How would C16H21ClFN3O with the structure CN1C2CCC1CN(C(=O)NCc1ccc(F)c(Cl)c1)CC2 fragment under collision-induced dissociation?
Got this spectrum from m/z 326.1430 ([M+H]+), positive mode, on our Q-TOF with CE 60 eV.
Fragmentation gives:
79.054 83 C6H7+
81.070 86 C6H9+
96.081 51 C6H10N+
98.097 52 C6H12N+
99.056 50 C4H7N2O+
111.056 63 C5H7N2O+
113.071 39 C5H9N2O+
143.007 100 C7H5ClF+
CCS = 171.8
